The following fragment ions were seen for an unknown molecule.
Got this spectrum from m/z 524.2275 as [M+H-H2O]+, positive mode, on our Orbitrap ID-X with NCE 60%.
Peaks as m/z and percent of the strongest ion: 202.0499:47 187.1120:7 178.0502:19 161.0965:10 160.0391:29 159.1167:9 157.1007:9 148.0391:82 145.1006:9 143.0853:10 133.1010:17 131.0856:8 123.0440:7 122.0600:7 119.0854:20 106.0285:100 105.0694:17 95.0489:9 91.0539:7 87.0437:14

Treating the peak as [M+H-H2O]+ leaves a neutral of 524.2275 + 17.0033 = 541.2308 Da.
Within 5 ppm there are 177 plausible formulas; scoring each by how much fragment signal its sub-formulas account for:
C29H35NO9 -0.7 ppm, 100%
C25H31F4N5O4 -0.8 ppm, 100%
C24H36ClN5O7 +0.9 ppm, 100%
Tied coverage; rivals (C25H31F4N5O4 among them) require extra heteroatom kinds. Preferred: C29H35NO9, -0.7 ppm, RDBE 13.
Main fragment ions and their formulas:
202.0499 C11H8NO3+, loss of C18H26O5
160.0391 C9H6NO2+, loss of C20H28O6
133.1010 C10H13+, loss of C19H21NO8
119.0854 C9H11+, loss of C20H23NO8
105.0694 C8H9+, loss of C21H25NO8
Structural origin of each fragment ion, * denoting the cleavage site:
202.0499 *c1cc(-c2cccnc2)oc(=O)c1C(*)O
What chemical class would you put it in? Lipids and lipid-like molecules > Steroids and steroid derivatives > Steroid lactones
We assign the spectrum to 7-deacetylpyripyropene A, formula C29H35NO9, SMILES n1cccc(-c2cc3c(c(=O)o2)C(O)C2C4(C)CCC(OC(C)=O)C(C)(COC(C)=O)C4CC(O)C2(C)O3)c1.
